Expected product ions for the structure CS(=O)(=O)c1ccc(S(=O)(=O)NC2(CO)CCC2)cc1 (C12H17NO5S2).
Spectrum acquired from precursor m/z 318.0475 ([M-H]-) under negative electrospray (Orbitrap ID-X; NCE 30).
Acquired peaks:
155.017 4
169.032 5
171.011 100
211.030 2
218.979 6
254.085 2
318.047 4
